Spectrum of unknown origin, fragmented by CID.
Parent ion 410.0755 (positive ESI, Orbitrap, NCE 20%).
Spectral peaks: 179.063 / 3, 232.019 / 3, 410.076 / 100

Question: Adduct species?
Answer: [M+H]+
Question: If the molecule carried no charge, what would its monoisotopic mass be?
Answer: 409.0685
Question: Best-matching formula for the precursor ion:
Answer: C18H21ClN3O2S2+
Question: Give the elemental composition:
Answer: C18H20ClN3O2S2
Question: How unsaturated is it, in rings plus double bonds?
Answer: 10
Question: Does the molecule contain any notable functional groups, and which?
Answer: sulfonamide, benzene ring, thiophene, pyrazole, aryl chloride
Question: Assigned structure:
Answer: Cc1nn(CCNS(=O)(=O)c2cccc(Cl)c2C)c(C)c1-c1ccsc1
